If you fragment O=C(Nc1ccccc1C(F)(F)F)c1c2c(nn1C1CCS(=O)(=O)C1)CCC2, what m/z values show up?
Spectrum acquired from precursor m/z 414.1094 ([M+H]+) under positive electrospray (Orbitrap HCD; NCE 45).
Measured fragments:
+++ >30%:
135.055 [C7H7N2O+] 153.066 253.064 [C11H13N2O3S+]
++ 5-30%:
119.016 [C4H7O2S+] 161.071 [C9H9N2O+] 256.088 [C14H11FN3O+]
+ <5%:
109.076 [C6H9N2+] 189.102 [C11H13N2O+]
